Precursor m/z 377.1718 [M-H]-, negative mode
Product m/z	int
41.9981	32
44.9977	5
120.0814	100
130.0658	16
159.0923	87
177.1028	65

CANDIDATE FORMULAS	C19H26N2O6 (0.0 ppm), C14H27ClN6O4 (+2.2 ppm), C12H29ClF2N6OS (+2.8 ppm), C20H22N6O2 (-3.6 ppm), C12H24ClFN10O (-4.3 ppm); 43 CHNOPSFCl formulas within 5 ppm
FORMULA	C20H22N6O2
DIAGNOSTIC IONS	41.9981 = cyanate
SMILES	Cc1cccc(C)c1NC(=O)CNC(=O)NCc1ccnc(-n2ccnc2)c1
INSTRUMENT	Orbitrap ID-X
COLLISION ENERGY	NCE 60%
